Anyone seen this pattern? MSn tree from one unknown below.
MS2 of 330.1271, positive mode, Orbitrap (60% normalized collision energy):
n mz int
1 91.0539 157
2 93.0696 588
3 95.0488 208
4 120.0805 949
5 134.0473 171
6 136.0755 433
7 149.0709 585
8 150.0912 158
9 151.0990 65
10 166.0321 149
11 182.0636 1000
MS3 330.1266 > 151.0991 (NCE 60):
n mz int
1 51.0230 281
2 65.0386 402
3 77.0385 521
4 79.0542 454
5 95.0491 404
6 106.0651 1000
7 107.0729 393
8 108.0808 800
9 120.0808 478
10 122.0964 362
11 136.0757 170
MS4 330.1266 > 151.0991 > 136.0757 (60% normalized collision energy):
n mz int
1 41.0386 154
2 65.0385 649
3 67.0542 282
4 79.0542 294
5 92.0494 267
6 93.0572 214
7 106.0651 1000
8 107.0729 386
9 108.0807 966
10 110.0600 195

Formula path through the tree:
C17H20N3O2S+ -(C8H7N2OS)-> C9H13NO+ -(CH3)-> C8H10NO+
What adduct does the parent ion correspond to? [M+H]+
Predicted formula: C17H19N3O2S
What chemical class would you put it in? Benzimidazoles
Assigned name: Ufiprazole
2D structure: COc1ccc2nc(SCc3ncc(C)c(OC)c3C)[nH]c2c1
